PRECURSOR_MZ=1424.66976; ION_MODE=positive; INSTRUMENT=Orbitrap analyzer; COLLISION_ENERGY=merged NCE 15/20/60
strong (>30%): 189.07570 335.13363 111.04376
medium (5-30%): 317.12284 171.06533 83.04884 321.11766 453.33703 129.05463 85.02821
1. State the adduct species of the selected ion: [M+NH4]+
2. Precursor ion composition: C66H106NO32+
3. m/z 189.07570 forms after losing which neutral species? C58H93NO27
4. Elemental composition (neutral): C66H102O32
5. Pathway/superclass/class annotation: Terpenoids; Triterpenoids; Oleanane triterpenoids
6. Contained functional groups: carboxylic acid, ester, aldehyde, alcohol, glycoside
7. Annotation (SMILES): CC(=O)OC1C(C)OC(OC(=O)C23CCC(C)(C)CC2C2=CCC4C5(C)CCC(OC6OC(C(=O)O)C(O)C(O)C6OC6OC(CO)C(O)C(O)C6O)C(C)(C=O)C5CCC4(C)C2(C)CC3)C(OC2OC(C)C(OC3OCC(O)C(O)C3O)C(O)C2O)C1OC1OC(CO)C(O)C1O
